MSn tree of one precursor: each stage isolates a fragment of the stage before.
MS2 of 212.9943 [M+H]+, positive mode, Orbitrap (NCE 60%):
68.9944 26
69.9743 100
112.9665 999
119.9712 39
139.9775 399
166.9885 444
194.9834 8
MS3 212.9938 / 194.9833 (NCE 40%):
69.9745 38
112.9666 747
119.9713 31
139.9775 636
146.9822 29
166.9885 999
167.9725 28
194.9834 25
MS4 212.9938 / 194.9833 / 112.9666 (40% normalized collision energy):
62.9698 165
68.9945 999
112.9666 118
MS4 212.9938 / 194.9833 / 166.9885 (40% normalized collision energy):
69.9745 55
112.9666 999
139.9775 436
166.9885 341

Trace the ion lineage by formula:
C5H4F3N2O2S+, minus H2O gives C5H2F3N2OS+, minus CO gives C4H2F3N2S+
Formula	C5H3F3N2O2S
Smiles	Nc1nc(C(=O)O)c(C(F)(F)F)s1
